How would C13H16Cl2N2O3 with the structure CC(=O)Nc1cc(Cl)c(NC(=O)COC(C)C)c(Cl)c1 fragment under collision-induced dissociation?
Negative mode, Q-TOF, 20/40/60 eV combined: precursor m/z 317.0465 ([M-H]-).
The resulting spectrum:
317.047 100
206.997 28
281.071 21
179.002 12
222.021 10
221.013 8
200.963 7
205.989 7
215.987 3
239.059 3
